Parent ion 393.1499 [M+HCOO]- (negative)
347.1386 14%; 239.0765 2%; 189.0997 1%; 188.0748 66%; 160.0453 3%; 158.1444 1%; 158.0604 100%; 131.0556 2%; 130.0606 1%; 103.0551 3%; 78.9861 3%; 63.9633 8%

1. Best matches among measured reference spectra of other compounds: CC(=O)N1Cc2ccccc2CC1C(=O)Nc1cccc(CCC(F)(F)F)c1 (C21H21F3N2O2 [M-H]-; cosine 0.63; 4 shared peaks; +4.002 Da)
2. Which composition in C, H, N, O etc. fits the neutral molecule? C18H24N2O3S
3. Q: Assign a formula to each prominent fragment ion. 188.0748 C8H14NO2S-; 158.0604 C10H8NO-; 78.9861 CH3O2S-; 63.9633 O2S-
4. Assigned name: 2,2-dioxo-N-(2-phenylprop-2-en-1-yl)-2lambda6-thia-7-azaspiro[4.5]decane-7-carboxamide
5. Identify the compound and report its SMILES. S1(=O)(=O)CCC2(CCCN(C(=O)NCC(=C)c3ccccc3)C2)C1
6. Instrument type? Bruker timsTOF Pro 2
7. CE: 40 eV
8. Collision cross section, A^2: 188.5
